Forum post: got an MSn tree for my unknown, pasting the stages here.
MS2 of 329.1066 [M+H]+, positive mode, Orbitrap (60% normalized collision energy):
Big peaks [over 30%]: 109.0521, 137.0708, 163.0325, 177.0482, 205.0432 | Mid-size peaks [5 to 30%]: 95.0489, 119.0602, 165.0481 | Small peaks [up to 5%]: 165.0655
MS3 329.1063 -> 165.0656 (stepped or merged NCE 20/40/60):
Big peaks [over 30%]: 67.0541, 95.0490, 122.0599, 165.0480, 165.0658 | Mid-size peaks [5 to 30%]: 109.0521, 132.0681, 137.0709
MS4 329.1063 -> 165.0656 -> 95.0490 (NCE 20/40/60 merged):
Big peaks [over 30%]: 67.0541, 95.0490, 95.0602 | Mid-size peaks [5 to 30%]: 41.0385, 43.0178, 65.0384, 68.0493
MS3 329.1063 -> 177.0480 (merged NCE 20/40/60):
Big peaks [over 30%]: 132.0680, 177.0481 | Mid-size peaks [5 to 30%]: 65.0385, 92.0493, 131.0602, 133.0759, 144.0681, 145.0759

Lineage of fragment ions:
C16H17N4O2S+ -(C8H8N2S)-> C8H9N2O2+
C16H17N4O2S+ -(C7H8N2O2)-> C9H9N2S+
Formula: C16H16N4O2S
Smiles: Cc1ccc(C=NNC(=O)CSc2nc3ccccc3n2C)o1
